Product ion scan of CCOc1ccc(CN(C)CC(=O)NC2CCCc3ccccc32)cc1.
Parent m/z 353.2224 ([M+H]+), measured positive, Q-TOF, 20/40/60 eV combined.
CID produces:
strong (>30%): 107.050 135.081
medium (5-30%): 77.039
weak (<5%): 353.223
